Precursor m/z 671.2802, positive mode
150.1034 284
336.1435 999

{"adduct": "[2M+H]+", "neutral_mass": "335.1358", "formula": "C16H16F3N5", "name": "2-[({5H,6H,7H,8H,9H-[1,2,4]triazolo[4,3-a]azepin-3-yl}methyl)amino]-5-(trifluoromethyl)benzonitrile", "smiles": "N#Cc1cc(C(F)(F)F)ccc1NCc1nnc2n1CCCCC2", "instrument": "Bruker timsTOF Pro 2", "collision_energy": "stepped 20/40/60 eV", "ccs": "248.8"}
